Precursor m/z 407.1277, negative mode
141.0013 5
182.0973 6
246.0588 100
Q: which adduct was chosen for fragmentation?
[M+HCOO]-
Which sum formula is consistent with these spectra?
C18H22N2O4S
Top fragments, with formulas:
246.0588 C13H12NO2S-, 141.0013 C6H5O2S-
Structure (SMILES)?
Cc1ccc(N(CCC(=O)NCCO)S(=O)(=O)c2ccccc2)cc1
Name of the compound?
N-(2-hydroxyethyl)-3-[N-(4-methylphenyl)benzenesulfonamido]propanamide
Instrument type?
Bruker timsTOF Pro 2
Which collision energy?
40 eV
Collision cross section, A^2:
190.7
